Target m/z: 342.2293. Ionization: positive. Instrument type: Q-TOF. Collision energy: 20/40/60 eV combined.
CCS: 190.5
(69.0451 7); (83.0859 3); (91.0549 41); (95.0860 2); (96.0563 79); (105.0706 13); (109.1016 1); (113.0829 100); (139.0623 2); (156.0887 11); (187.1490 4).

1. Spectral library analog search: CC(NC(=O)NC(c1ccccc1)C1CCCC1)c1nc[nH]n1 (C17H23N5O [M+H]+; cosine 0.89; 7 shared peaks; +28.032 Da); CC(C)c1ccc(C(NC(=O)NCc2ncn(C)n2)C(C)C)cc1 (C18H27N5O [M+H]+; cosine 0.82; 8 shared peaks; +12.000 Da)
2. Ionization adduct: [M+H]+
3. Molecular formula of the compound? C19H27N5O
4. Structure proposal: Cn1cnc(CNC(=O)NC(CC2CCCCC2)c2ccccc2)n1
